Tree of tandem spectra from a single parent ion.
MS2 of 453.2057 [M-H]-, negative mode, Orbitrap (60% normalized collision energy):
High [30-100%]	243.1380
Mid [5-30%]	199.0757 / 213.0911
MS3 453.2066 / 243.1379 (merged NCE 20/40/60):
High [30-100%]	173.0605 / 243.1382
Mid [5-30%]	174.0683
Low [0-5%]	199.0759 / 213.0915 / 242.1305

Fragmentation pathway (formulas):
C30H29O4-, minus C14H10O2 gives C16H19O2-
Question: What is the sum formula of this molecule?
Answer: C30H30O4
Question: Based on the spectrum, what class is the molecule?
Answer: Biphenyls and derivatives
Question: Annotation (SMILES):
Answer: Cc1c(OCc2cccc(-c3ccc(C(=O)O)cc3)c2)cc2c(c1C)C(=O)C(C1CCCC1)C2
Question: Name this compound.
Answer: Biphenylindanone A
